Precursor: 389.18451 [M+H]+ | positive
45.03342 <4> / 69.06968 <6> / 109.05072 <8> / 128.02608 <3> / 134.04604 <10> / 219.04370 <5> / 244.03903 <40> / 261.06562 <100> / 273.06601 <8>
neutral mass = 388.1778
formula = C19H25ClN6O
precursor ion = C19H26ClN6O+
fragments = 273.06601 C12H10ClN6+, 261.06562 C11H10ClN6+, 244.03903 C11H7ClN5+, 69.06968 C5H9+, 45.03342 C2H5O+
rdbe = 10
smiles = CC(C)C(CO)Nc1nc(Nc2cccc(Cl)c2)c2ncn(C(C)C)c2n1
name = purvalanol A
instrument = Orbitrap ID-X
collision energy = NCE 60%
